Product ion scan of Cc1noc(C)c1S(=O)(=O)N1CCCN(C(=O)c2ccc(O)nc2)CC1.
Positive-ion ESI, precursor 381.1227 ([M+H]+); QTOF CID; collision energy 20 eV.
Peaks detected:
• 122.0240   36.0 C6H4NO2+
• 260.1067   100.0 C10H18N3O3S+
• 262.1039   7.8
• 381.1235   31.6 C16H21N4O5S+
